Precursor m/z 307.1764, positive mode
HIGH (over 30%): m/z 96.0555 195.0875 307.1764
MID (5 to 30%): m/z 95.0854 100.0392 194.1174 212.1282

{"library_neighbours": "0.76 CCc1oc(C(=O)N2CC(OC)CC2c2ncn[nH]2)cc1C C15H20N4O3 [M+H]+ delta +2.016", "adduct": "[M+H]+", "formula": "C15H22N4O3", "fragments": "212.1282 C11H18NO3+, 195.0875 C8H11N4O2+, 96.0555 C4H6N3+", "smiles": "O=C(NC1CCC(CO)CC1)C1CC(=O)N(c2cn[nH]c2)C1", "instrument": "Orbitrap ID-X", "collision_energy": "20% (normalized)"}
